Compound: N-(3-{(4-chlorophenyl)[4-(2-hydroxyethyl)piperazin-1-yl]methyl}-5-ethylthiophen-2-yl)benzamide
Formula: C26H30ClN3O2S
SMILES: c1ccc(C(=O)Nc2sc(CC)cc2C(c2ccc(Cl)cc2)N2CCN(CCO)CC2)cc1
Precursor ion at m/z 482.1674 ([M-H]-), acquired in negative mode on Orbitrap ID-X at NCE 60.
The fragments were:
MZ 123.0137 INT 25,
MZ 137.0054 INT 11,
MZ 214.0415 INT 28,
MZ 221.0175 INT 13,
MZ 229.0403 INT 13,
MZ 248.0287 INT 100,
MZ 353.0613 INT 11
